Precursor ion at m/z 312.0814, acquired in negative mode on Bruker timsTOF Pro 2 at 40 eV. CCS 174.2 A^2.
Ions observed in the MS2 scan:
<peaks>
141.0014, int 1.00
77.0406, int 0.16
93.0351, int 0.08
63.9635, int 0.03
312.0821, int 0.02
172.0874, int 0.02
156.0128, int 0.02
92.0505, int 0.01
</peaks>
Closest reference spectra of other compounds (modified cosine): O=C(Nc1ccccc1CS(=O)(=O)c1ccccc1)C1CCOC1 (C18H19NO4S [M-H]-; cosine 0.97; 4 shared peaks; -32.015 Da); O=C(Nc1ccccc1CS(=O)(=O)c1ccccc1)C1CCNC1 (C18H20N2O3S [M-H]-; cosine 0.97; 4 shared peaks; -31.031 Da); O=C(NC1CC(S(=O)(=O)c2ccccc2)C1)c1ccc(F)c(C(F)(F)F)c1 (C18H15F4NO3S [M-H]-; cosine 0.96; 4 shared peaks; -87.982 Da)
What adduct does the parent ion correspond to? [M-H]-
So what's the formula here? C16H15N3O2S
Which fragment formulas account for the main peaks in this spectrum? 141.0014 C6H5O2S-; 77.0406 C6H5-
Functional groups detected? sulfonamide; benzene ring; pyrazole
Structure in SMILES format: Cc1ccccc1-c1cc(NS(=O)(=O)c2ccccc2)[nH]n1
Name: N-[3-(2-methylphenyl)-1H-pyrazol-5-yl]benzenesulfonamide
